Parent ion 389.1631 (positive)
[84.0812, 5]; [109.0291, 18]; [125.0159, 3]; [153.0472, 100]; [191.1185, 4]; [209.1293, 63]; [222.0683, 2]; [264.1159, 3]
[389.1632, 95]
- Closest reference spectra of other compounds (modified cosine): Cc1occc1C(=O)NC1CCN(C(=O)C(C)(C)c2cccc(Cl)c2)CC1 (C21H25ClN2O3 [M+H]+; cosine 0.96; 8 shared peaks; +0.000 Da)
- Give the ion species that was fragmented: [M+H]+
- Monoisotopic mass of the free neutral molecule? 388.1554
- Possible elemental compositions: C12H27ClFN6O3P (+0.9 ppm), C21H25ClN2O3 (+1.2 ppm), C12H24N10OS2 (-4.6 ppm), C13H30Cl2N6OS (-5.3 ppm), C14H30ClFN4OS2 (+6.3 ppm); 117 CHNOPSFCl formulas within 10 ppm
- Formula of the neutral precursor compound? C21H25ClN2O3
- Note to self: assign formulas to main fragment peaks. 264.1159 C15H19ClNO+, 209.1293 C11H17N2O2+, 191.1185 C11H15N2O+, 153.0472 C9H10Cl+, 125.0159 C7H6Cl+, 109.0291 C6H5O2+, 84.0812 C5H10N+
- Are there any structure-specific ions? 125.0159 = chlorobenzyl, 84.0812 = tetrahydropyridinium (piperidine type)
- Candidate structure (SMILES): Cc1occc1C(=O)NC1CCN(C(=O)C(C)(C)c2ccc(Cl)cc2)CC1
- Which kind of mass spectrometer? Bruker timsTOF Pro 2
- Collision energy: 20 eV
- CCS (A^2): 190.1
